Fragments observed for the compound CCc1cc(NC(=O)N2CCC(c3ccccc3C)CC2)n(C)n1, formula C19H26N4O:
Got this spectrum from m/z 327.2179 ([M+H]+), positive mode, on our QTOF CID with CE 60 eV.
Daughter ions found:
[81.0451,0.03] (C4H5N2+) / [83.0246,0.05] (C3H3N2O+) / [91.0552,0.03] (C7H7+) / [96.0561,0.14] (C4H6N3+) /
[105.0705,0.14] (C8H9+) / [115.0545,0.03] (C9H7+) / [117.0703,0.02] (C9H9+) / [122.0352,0.08] (C5H4N3O+) /
[124.0511,1.00] (C5H6N3O+) / [129.0706,0.05] (C10H9+) / [131.0859,0.03] (C10H11+) / [136.0509,0.04] (C6H6N3O+) /
[137.0589,0.11] (C6H7N3O+) / [144.0938,0.02] (C11H12+) / [152.0822,0.81] (C7H10N3O+)
CCS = 191.8
